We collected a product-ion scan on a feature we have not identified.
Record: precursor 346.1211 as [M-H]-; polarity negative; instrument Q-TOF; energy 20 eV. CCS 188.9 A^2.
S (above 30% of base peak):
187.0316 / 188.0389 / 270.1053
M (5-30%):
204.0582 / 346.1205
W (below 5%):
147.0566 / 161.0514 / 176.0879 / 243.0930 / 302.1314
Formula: C17H18FN3O4
Smiles: COCC1(C(=O)O)CCCN1C(=O)c1cncn1-c1ccc(F)cc1
